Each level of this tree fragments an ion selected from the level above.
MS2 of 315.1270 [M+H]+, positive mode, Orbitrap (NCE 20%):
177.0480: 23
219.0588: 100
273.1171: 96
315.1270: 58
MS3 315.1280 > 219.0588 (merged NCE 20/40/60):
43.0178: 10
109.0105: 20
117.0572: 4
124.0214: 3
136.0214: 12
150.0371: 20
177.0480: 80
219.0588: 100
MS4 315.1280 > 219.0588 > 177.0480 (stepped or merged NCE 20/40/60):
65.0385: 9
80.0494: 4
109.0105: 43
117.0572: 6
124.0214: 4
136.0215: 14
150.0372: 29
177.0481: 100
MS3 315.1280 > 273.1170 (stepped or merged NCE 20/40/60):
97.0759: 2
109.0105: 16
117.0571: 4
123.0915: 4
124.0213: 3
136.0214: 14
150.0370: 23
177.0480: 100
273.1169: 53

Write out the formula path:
C16H19N4OS+ -(C5H8N2)-> C11H11N2OS+ -(C2H2O)-> C9H9N2S+
C16H19N4OS+ -(C2H2O)-> C14H17N4S+
1. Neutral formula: C16H18N4OS
2. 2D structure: CC(=O)N(CCn1nc(C)cc1C)c1nc2ccccc2s1
